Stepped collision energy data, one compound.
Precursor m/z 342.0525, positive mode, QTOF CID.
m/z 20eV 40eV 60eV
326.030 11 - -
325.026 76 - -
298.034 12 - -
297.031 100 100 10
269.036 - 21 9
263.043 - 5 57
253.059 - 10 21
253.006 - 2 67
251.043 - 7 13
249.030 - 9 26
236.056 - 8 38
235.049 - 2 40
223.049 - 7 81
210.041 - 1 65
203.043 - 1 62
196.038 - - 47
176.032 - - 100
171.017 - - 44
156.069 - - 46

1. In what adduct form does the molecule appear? [M+H]+
2. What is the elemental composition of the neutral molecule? C14H10F3N3O2S
3. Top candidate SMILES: Cc1ccc(-c2cc(C(F)(F)F)c(C#N)c(SCC(N)=O)n2)o1
